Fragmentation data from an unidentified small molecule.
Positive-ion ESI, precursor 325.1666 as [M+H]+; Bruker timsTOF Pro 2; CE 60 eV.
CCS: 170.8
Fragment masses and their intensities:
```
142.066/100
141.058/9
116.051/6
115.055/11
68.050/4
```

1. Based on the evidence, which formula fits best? C18H20N4O2
2. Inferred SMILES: Cc1noc(C)c1CN(C)C(=O)NCc1cccc2cccnc12
3. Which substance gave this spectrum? 3-[(3,5-dimethyl-1,2-oxazol-4-yl)methyl]-3-methyl-1-[(quinolin-8-yl)methyl]urea
